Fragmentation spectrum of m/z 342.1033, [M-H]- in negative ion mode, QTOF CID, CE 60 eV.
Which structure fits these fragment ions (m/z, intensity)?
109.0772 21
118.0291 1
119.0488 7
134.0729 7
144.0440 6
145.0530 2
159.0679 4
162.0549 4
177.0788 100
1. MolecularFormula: C16H17N5O2S
2. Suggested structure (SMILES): COc1ccc(-c2nsc(NC(=O)c3c(C)nn(C)c3C)n2)cc1
